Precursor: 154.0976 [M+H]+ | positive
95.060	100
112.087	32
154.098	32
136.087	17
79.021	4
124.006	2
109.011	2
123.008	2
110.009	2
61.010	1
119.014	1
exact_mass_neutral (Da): 153.0902. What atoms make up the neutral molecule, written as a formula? C7H11N3O. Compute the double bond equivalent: 4. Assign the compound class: Organic acids and derivatives > Carboxylic acids and derivatives > Carboxylic acid derivatives. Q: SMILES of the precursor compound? CC(=O)NCCc1cnc[nH]1. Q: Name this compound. N-Acetylhistamine. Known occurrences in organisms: Spinacia oleracea, Caenorhabditis elegans. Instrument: Orbitrap ID-X. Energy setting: 20% (normalized).
